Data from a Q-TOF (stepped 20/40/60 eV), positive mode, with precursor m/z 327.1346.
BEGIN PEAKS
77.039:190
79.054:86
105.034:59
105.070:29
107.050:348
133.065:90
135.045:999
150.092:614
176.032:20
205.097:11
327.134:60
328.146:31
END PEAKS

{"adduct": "[M+H]+", "neutral_mass": "326.1267", "formula": "C18H18N2O4", "precursor_ion": "C18H19N2O4+", "smiles": "O=C(NCc1ccc2c(c1)OCO2)NCC1Cc2ccccc2O1"}
